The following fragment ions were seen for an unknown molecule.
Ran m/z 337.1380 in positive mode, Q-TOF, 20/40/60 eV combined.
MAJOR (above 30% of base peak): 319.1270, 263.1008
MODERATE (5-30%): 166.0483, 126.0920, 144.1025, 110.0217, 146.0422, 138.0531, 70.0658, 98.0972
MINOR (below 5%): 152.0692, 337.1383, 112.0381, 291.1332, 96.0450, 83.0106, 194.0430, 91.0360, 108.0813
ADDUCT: [M+H]+
NEUTRAL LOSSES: H2O (water) to 319.1270; C3H6O2 (C3H6O2 (methyl acetate or propionic acid)) to 263.1008
FORMULA: C14H19F3N2O4
NAME: 3-{N-cyclopropyl-1-[5-oxo-1-(2,2,2-trifluoroethyl)pyrrolidin-3-yl]formamido}-2-methylpropanoic acid
SMILES: CC(CN(C(=O)C1CC(=O)N(CC(F)(F)F)C1)C1CC1)C(=O)O
